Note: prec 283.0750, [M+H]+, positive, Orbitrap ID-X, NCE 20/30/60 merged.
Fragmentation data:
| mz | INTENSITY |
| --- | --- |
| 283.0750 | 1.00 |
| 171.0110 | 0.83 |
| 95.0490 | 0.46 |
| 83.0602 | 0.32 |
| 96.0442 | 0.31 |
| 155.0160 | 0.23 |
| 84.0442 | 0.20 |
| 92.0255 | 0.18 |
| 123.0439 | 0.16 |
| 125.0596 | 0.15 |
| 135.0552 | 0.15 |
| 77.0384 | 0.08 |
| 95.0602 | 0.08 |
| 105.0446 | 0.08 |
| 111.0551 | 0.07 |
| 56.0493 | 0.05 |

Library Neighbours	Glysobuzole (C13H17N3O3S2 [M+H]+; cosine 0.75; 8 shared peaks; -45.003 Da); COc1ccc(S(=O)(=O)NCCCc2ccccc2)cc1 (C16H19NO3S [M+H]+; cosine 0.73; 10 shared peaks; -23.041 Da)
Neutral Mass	282.0674
Formula	C12H14N2O4S
Fragments	171.0110 C7H7O3S+, 95.0490 C6H7O+, 83.0602 C4H7N2+
Smiles	COc1ccc(S(=O)(=O)NCc2ocnc2C)cc1
Name	4-methoxy-N-[(4-methyl-1,3-oxazol-5-yl)methyl]benzene-1-sulfonamide
